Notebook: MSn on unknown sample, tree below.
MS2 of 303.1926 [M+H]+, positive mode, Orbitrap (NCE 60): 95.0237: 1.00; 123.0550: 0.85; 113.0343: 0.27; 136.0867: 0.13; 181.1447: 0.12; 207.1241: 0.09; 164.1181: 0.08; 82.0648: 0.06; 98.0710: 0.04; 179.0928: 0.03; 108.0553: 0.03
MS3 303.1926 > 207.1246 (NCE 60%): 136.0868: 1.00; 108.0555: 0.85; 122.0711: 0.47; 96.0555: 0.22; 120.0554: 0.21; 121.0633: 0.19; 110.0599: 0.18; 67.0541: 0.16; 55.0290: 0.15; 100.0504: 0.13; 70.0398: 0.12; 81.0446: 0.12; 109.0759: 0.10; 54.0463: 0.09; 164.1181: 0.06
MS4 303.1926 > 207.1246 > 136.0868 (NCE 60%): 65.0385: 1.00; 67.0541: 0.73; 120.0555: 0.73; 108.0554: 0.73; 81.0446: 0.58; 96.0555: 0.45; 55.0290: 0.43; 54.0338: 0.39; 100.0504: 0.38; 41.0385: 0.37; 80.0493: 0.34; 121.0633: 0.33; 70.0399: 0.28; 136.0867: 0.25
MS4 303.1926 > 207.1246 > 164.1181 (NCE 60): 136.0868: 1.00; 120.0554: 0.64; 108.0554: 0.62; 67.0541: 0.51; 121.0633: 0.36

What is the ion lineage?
C15H23N6O+ -(C5H8N2)-> C10H15N4O+ -(C3H5NO)-> C7H10N3+
C15H23N6O+ -(C5H8N2)-> C10H15N4O+ -(CHNO)-> C9H14N3+
1. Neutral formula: C15H22N6O
2. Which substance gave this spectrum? 1-(1-ETHYL-1H-PYRAZOLE-5-CARBONYL)-4-(4-ETHYL-4H-1,2,4-TRIAZOL-3-YL)PIPERIDINE
3. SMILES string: CCn1cnnc1C1CCN(C(=O)c2ccnn2CC)CC1
